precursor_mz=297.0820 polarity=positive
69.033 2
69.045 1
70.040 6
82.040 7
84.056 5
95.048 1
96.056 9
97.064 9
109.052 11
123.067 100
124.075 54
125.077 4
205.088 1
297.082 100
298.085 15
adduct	[M+H]+
formula	C12H13FN4O2S
precursor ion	C12H14FN4O2S+
smiles	C1CCN(S(=O)(=O)c2cc(C)ccc2F)c2ncnn21
name	4-(2-fluoro-5-methylbenzenesulfonyl)-4H,5H,6H,7H-[1,2,4]triazolo[1,5-a]pyrimidine
instrument	Bruker timsTOF Pro 2
collision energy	20/40/60 eV combined
ccs	157.6
